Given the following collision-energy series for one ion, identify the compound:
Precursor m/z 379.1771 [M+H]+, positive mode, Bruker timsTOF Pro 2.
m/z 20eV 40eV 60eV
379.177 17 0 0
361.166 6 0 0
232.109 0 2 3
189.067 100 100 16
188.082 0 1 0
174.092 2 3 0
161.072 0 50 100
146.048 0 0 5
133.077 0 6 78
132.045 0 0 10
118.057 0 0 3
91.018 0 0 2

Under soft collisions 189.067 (C10H9N2O2+) leads; under hard collisions 161.072 (C9H9N2O+) leads.
1. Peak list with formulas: 189.067 C10H9N2O2+; 161.072 C9H9N2O+; 133.077 C8H9N2+; 132.045 C8H6NO+
2. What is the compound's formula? C21H22N4O3
3. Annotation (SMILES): CC1CC(NC(=O)c2ccc3oc(N(C)C)nc3c2)C(=O)N1c1ccccc1
